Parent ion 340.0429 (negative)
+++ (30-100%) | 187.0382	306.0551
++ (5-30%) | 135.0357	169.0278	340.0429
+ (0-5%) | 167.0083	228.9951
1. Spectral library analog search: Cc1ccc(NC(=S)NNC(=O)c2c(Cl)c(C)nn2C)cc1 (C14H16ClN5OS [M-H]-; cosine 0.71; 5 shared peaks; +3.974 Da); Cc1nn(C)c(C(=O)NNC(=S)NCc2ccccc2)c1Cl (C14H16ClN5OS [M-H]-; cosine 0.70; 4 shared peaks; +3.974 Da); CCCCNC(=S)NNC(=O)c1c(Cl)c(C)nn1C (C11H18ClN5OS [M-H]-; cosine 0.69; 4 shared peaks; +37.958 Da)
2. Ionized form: [M-H]-
3. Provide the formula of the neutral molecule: C13H13ClFN5OS
4. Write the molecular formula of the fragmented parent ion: C13H12ClFN5OS-
5. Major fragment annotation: 187.0382 C6H8ClN4O-; 169.0278 C6H6ClN4-
6. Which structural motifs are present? amide, aniline nitrogen, benzene ring, pyrazole, aryl fluoride, aryl chloride
7. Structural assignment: Cc1c(Cl)c(C(=O)NNC(=S)Nc2ccc(F)cc2)nn1C
8. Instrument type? Orbitrap ID-X
9. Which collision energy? NCE 20
